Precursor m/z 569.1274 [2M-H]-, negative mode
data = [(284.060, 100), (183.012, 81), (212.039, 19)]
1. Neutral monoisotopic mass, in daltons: 285.0671
2. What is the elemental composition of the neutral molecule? C12H15NO5S
3. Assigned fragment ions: 284.060 C12H14NO5S-; 212.039 C9H10NO3S-; 183.012 C8H7O3S-
4. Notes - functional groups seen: carboxylic acid, sulfonamide, benzene ring
5. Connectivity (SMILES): CC(C(=O)O)N(C)S(=O)(=O)c1ccc2c(c1)CCO2
6. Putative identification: 2-(N-methyl-2,3-dihydro-1-benzofuran-5-sulfonamido)propanoic acid
7. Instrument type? Bruker timsTOF Pro 2
8. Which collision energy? 40 eV
9. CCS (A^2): 217.6
